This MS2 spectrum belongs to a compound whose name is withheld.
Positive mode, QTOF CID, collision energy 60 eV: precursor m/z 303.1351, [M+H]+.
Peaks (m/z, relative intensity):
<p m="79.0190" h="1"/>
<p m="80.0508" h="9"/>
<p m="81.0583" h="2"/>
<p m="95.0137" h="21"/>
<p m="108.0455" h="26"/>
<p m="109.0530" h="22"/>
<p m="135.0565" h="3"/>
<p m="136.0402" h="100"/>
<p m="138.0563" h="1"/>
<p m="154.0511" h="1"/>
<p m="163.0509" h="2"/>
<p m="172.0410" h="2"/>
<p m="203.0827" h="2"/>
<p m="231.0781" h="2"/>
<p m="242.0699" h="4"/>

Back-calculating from [M+H]+, 303.1351 - 1.0073 yields a neutral mass of 302.1278 Da.
The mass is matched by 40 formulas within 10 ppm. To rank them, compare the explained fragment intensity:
C9H18N8O2S +1.6 ppm, 100%
C16H18N2O4 +3.9 ppm, 100%
C9H15FN8O3 +9.0 ppm, 100%
C10H19N6O3P +7.3 ppm, 99%
Rather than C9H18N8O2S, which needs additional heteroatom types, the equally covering C16H18N2O4 is selected (+3.9 ppm, RDBE 9).
Fragment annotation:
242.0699 C13H10N2O3+, loss of C3H9O
136.0402 C7H6NO2+, loss of C9H13NO2
109.0530 C6H7NO+, loss of C10H12NO3
108.0455 C6H6NO+, loss of C10H13NO3
80.0508 C5H6N+, loss of C11H13NO4
Fragment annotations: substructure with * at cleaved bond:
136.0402 *C(=O)c1ccc(=O)n(C)c1
109.0530 *c1ccc(=O)n(C)c1
108.0455 *c1ccc(=O)n(C)c1
Structure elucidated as C(=O)(Nc1cc(OC)ccc1OCC)c1ccc(=O)n(C)c1; its formula is C16H18N2O4.
